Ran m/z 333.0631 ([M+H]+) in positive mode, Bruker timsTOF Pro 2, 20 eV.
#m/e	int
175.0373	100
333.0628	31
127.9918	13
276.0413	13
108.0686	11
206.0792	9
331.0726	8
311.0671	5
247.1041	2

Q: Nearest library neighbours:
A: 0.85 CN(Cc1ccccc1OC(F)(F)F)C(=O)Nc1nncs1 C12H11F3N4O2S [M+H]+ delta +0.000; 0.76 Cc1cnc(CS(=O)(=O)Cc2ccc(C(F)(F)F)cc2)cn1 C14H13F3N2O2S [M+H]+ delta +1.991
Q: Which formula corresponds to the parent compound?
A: C12H11F3N4O2S
Q: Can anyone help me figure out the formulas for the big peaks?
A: 206.0792 C9H11F3NO+, 175.0373 C8H6F3O+, 127.9918 C3H2N3OS+
Q: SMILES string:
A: c1cc(CN(C)C(=O)Nc2nncs2)ccc1OC(F)(F)F
